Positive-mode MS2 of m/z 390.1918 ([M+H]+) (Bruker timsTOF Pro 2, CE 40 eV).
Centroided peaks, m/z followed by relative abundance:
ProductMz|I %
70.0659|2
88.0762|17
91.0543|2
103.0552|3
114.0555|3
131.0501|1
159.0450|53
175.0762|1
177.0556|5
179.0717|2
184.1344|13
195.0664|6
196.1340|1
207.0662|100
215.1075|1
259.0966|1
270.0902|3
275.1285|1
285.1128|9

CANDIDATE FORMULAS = C21H27NO6 (+1.8 ppm), C11H28FN7O5S (-2.9 ppm), C19H32FNO2S2 (-3.4 ppm), C16H31ClF3N3S (-8.8 ppm); 75 CHNOPSFCl formulas within 10 ppm
FORMULA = C21H27NO6
FRAGMENTS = 285.1128 C17H17O4+; 207.0662 C11H11O4+; 184.1344 C10H18NO2+; 159.0450 C10H7O2+; 88.0762 C4H10NO+
SMILES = COc1c(C)c2c(c(O)c1CC=C(C)CCC(=O)N1CC(C)(O)C1)C(=O)OC2
